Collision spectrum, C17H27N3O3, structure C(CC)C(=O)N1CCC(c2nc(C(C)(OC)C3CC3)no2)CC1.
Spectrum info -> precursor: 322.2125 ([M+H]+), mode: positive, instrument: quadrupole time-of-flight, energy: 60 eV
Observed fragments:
80.0510 79 C5H6N+
82.0662 186 C5H8N+
84.0815 999 C5H10N+
92.0505 95 C6H6N+
93.0583 106 C6H7N+
94.0657 538 C6H8N+
95.0609 38 C5H7N2+
109.0770 49 C6H9N2+
111.0938 91 C6H11N2+
112.0763 417 C6H10NO+
121.0788 34 C7H9N2+
143.0716 34
147.1003 33
160.0897 35 C9H10N3+
161.1074 69
175.1131 71
